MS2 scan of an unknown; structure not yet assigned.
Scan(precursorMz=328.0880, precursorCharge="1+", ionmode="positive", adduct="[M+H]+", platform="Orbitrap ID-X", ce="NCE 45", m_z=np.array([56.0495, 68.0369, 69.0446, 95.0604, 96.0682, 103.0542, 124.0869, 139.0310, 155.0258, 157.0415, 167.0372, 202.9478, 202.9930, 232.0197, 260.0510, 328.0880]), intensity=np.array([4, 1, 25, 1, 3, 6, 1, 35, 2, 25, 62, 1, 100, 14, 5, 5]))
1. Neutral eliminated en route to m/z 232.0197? C5H8N2
2. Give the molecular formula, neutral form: C14H18ClN3O2S
3. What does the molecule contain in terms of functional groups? sulfonamide, benzene ring, imidazole, aryl chloride
4. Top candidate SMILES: Cc1cc(S(=O)(=O)NCCCn2ccnc2)c(C)cc1Cl
